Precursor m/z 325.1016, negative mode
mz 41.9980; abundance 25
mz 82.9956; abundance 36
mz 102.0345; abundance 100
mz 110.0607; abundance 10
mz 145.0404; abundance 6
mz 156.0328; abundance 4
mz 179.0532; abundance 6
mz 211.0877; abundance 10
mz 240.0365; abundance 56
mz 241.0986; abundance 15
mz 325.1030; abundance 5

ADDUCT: [M-H]-
FORMULA: C18H18N2O2S
FRAGMENTS: 241.0986 C14H13N2O2-; 240.0365 C13H8N2OS-; 211.0877 C13H11N2O-; 145.0404 C8H5N2O-; 110.0607 C6H8NO-; 102.0345 C7H4N-; 82.9956 C4H3S-; 41.9980 CNO-
GROUPS: amide; nitrile; benzene ring; thiophene
SMILES: c1(C#N)cccc(C(=O)NC(c2cccs2)C2CCOCC2)c1
INSTRUMENT: Orbitrap ID-X
COLLISION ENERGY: 45% (normalized)
